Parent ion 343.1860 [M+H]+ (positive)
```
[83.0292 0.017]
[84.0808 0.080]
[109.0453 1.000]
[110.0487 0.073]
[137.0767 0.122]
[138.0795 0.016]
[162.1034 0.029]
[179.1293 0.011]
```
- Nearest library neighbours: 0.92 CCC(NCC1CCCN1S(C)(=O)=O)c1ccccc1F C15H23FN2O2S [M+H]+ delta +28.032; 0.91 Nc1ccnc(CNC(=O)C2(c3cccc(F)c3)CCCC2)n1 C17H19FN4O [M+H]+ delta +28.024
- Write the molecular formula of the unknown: C17H27FN2O2S
- Assign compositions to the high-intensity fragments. 137.0767 C9H10F+; 109.0453 C7H6F+; 84.0808 C5H10N+
- Double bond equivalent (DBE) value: 5
- Structure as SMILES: CCC(c1ccc(F)cc1)N1CCC(N(C)S(=O)(=O)CC)CC1
- MS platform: Bruker timsTOF Pro 2
- Collision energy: 40 eV
- CCS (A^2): 176.6
